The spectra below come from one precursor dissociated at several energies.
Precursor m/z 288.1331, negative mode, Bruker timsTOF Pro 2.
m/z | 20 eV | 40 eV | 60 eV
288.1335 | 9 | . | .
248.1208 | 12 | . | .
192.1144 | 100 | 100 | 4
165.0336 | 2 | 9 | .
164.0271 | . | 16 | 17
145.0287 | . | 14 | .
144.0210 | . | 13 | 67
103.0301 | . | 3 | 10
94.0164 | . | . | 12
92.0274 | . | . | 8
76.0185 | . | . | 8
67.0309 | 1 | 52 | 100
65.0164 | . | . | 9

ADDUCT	[M-H]-
FORMULA	C13H18F3N3O
SMILES	O=C(c1cc[nH]n1)N(CCC(F)(F)F)C1CCCCC1
NAME	N-cyclohexyl-N-(3,3,3-trifluoropropyl)-1H-pyrazole-3-carboxamide
